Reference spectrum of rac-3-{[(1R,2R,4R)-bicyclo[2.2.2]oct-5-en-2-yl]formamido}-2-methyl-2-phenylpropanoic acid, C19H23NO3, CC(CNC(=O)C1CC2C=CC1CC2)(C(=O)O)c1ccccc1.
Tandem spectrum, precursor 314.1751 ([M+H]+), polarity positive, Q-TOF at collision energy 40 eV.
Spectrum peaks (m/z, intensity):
mass	79.055	107.086	134.097	77.039	117.070	160.076	135.081	268.171
intensity	1.00	0.81	0.39	0.14	0.13	0.10	0.08	0.06
label	C6H7+	C8H11+	C9H12N+	C6H5+	C9H9+	C10H10NO+	C9H11O+	C18H22NO+
Collision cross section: 171.9
